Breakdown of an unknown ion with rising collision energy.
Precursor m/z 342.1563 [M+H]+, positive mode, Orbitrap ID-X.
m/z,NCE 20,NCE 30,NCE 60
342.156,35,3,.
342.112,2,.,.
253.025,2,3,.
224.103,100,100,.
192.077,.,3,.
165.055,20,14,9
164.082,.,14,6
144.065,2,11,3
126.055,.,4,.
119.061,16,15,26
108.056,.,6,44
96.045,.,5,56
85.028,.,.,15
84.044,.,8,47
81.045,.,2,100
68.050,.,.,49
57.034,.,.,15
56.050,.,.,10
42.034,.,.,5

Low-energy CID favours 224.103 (C10H14N3O3+), whereas high-energy CID favours 81.045 (C4H5N2+).
{"fragments": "224.103 C10H14N3O3+; 164.082 C8H10N3O+; 144.065 C6H10NO3+; 119.061 C7H7N2+; 108.056 C5H6N3+; 96.045 C5H6NO+; 85.028 C4H5O2+; 84.044 C4H6NO+", "formula": "C17H19N5O3", "smiles": "COC(=O)C(C)(Cn1cnc2ccccc21)NC(=O)Cn1cccn1"}
